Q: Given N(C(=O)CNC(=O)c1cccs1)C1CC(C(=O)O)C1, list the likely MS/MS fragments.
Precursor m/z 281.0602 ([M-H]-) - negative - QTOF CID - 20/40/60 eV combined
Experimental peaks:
strong (>30%): 281.0603 [C12H13N2O4S-]
medium (5-30%): 82.9966 [C4H3S-] 99.0206 [C3H3N2O2-] 114.0557 [C5H8NO2-] 153.0673 [C7H9N2O2-] 165.9968 [C7H4NO2S-] 197.0573 [C8H9N2O4-]
weak (<5%): 122.0067 [C6H4NS-] 183.0235 [C7H7N2O2S-]
